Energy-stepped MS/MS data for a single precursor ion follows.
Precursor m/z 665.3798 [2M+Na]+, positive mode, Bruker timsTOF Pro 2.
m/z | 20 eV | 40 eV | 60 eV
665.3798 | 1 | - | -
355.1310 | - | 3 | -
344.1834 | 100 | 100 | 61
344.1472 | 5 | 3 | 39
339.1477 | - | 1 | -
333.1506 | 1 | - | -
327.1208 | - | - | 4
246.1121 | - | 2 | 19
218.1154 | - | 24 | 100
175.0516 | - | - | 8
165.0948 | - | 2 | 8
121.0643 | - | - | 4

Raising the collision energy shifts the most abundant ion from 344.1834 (C18H27NNaO4+) to 218.1154 (C11H17NNaO2+).
1. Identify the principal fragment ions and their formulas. 344.1834 C18H27NNaO4+, 246.1121 C14H16NO3+, 218.1154 C11H17NNaO2+
2. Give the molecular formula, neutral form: C18H27NO4
3. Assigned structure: COc1cc(C)c(CN(C)C(=O)C2(O)CCCCC2)cc1OC
4. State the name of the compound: N-[(4,5-dimethoxy-2-methylphenyl)methyl]-1-hydroxy-N-methylcyclohexane-1-carboxamide
